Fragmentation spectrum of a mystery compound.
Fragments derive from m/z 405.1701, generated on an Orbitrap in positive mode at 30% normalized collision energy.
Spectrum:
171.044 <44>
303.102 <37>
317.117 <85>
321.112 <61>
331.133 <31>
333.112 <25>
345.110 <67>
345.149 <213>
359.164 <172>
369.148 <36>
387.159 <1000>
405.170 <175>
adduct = [M+H]+
formula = C25H24O5
smiles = O=C(c1c2c(c3oc(=O)cc(-c4ccccc4)c3c1O)C=CC(C)(C)O2)C(C)CC
name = MAB5
reported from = Mammea punctata, Mammea africana, Mammea siamensis
